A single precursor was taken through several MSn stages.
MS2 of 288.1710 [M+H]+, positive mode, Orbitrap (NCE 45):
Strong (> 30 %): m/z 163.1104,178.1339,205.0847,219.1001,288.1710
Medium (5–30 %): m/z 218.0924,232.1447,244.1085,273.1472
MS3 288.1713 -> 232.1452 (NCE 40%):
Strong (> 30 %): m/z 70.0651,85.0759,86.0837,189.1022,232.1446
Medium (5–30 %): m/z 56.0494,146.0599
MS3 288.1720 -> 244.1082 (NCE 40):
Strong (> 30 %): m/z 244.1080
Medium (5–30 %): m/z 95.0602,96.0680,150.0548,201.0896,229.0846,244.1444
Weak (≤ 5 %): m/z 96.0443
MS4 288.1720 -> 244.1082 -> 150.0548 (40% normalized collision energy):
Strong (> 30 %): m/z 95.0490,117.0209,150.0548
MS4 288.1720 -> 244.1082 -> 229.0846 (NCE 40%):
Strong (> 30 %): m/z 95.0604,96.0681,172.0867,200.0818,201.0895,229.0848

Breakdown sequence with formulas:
C16H22N3O2+ -(C3H4O)-> C13H18N3O+
C16H22N3O2+ -(C3H8)-> C13H14N3O2+ -(CH3)-> C12H11N3O2+
Formula: C16H21N3O2
Molecular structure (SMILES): COc1ccc(-c2nnc3n2CCCCCC3)c(OC)c1
